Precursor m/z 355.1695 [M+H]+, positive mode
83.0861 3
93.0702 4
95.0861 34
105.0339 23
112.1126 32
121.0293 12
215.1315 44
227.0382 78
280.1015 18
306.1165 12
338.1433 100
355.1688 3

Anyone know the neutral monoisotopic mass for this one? 354.1613
Chemical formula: C17H26N2O4S
Give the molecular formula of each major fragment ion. 338.1433 C17H24NO4S+, 306.1165 C16H20NO3S+, 280.1015 C14H18NO3S+, 227.0382 C10H11O4S+, 215.1315 C14H17NO+, 112.1126 C7H14N+, 105.0339 C7H5O+, 95.0861 C7H11+
Q: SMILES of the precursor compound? COCCS(=O)(=O)c1ccc(C(=O)N2CCCC(C)C2CN)cc1
Instrument: Bruker timsTOF Pro 2
CE: 40 eV
Collision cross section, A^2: 194.9
